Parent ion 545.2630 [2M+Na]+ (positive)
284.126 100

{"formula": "C15H19NO3", "fragments": "284.126 C15H19NNaO3+", "instrument": "Bruker timsTOF Pro 2", "collision_energy": "20 eV", "ccs": "287.9"}
